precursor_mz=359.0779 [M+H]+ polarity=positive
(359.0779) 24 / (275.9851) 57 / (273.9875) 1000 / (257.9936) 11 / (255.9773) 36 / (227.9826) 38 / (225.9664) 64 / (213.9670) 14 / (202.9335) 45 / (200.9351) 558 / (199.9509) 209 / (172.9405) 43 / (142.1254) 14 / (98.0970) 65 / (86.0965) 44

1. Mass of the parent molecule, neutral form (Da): 358.0692
2. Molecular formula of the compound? C15H20BrFN2O2
3. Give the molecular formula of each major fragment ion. 273.9875 C10H10BrFNO2+, 227.9826 C9H8BrFN+, 225.9664 C9H6BrFN+, 200.9351 C7H3BrFO+, 199.9509 C7H4BrFN+, 172.9405 C6H3BrF+, 98.0970 C6H12N+, 86.0965 C5H12N+
4. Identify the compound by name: 3-bromo-5-fluoro-N-[1-hydroxy-3-(piperidin-1-yl)propan-2-yl]benzamide
5. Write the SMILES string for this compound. O=C(NC(CO)CN1CCCCC1)c1cc(F)cc(Br)c1
6. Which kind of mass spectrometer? Bruker timsTOF Pro 2
7. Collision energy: 40 eV
8. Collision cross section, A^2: 178.3
